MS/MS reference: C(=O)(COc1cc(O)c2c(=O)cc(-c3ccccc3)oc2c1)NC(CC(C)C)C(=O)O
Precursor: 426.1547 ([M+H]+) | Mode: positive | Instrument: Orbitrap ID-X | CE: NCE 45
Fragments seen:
42.0336 (8, C2H4N+), 86.0960 (11, C5H12N+), 88.0388 (7, C3H6NO2+), 233.0816 (20), 237.0542 (19, C15H9O3+), 239.0697 (8, C15H11O3+), 255.0644 (100, C15H11O4+), 261.0763 (5), 267.0644 (60, C16H11O4+), 295.0598 (21, C17H11O5+), 380.1489 (5, C22H22NO5+)
